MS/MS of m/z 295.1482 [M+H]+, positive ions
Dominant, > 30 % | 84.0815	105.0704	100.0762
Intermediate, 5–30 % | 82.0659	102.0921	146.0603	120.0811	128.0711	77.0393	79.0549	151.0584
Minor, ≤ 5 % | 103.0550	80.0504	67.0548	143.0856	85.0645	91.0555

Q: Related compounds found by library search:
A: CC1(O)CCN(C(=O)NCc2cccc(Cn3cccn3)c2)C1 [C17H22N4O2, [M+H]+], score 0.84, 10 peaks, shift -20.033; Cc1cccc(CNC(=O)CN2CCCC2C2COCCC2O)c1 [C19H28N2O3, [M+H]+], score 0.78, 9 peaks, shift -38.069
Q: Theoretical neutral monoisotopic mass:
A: 294.1402
Q: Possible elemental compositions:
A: C13H16F2N6 (+1.6 ppm), C15H22N2O2S (+2.5 ppm), C17H20F2O2 (-7.5 ppm), C16H23O3P (+8.3 ppm); 24 CHNOPSFCl formulas within 10 ppm
Q: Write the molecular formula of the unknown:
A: C15H22N2O2S
Q: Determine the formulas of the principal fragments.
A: 105.0704 C8H9+; 102.0921 C5H12NO+; 100.0762 C5H10NO+; 84.0815 C5H10N+; 82.0659 C5H8N+
Q: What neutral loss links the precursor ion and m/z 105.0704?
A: C7H14N2O2S
Q: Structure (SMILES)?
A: CSCc1cccc(CNC(=O)N2CCCC(O)C2)c1
Q: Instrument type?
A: Bruker timsTOF Pro 2
Q: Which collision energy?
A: 40 eV
Q: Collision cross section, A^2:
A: 163.4
